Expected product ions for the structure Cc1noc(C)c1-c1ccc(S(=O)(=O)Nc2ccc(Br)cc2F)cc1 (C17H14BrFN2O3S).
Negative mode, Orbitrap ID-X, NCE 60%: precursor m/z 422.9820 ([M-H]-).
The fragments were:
# mz	rel_int
78.9187	999
187.9520	288
186.9441	212
171.0693	149
172.0770	105
130.0663	86
119.0503	62
174.0563	62
264.0712	48
343.9980	37
129.0586	31
145.0535	23
236.0762	22
166.9379	22
381.9568	22
353.9619	21
